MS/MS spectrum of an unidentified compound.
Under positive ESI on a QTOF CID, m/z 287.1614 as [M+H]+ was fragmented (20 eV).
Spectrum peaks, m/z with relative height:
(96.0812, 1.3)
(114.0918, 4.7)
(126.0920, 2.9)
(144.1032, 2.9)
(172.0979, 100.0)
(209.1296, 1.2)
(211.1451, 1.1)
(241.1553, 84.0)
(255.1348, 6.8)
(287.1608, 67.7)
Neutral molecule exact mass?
286.1529
Major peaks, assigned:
255.1348 C12H19N2O4+; 241.1553 C12H21N2O3+; 172.0979 C8H14NO3+
Composition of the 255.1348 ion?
C12H19N2O4+
Neutral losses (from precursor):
CH4O (methanol) to 255.1348; CH2O2 (formic acid (or H2O + CO)) to 241.1553
Empirical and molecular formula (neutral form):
C13H22N2O5
Hydrogen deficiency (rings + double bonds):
4
Substructure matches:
carboxylic acid, amide, methoxy, tertiary amine, morpholine, pyrrolidine
Annotation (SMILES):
COCC1(C(=O)O)CCCN1CC(=O)N1CCOCC1
